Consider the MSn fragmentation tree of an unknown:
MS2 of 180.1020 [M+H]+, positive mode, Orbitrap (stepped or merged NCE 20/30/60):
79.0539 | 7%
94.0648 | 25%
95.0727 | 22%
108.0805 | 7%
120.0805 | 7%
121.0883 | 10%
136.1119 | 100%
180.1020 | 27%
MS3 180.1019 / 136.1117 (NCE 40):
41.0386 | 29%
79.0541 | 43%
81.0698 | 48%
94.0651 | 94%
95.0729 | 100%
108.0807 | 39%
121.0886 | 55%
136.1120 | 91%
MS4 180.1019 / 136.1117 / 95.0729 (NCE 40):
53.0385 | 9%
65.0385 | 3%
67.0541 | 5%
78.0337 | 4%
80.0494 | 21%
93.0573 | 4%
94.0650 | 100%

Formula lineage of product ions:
C10H14NO2+, minus CO2 gives C9H14N+, minus C3H5 gives C6H9N+
formula	C10H13NO2
smiles	Cc1cc(C(=O)O)c(C)n1C1CC1
